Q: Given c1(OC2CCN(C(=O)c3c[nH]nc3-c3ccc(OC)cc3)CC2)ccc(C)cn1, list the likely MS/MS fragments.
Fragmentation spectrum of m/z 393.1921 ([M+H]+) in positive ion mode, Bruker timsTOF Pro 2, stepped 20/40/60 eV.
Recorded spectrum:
<peaks>
110.060[6%] "C6H8NO+",
146.061[7%] "C9H8NO+",
158.048[3%] "C9H6N2O+",
174.056[9%] "C10H8NO2+",
186.043[4%] "C10H6N2O2+",
201.067[100%] "C11H9N2O2+",
242.092[3%] "C13H12N3O2+",
284.140[11%] "C16H18N3O2+",
393.193[3%] "C22H25N4O3+"
</peaks>
Collision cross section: 187.4
